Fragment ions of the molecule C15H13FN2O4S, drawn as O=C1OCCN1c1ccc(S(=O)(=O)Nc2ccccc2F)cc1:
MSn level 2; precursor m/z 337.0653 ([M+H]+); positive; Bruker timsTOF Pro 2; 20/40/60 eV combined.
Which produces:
77.039 : 91; 79.055 : 49; 91.055 : 382; 104.050 : 58; 106.066 : 130; 111.048 : 62; 117.058 : 246; 134.062 : 356; 162.056 : 336; 178.050 : 250; 190.062 : 226; 226.017 : 1000
CCS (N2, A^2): 245.3
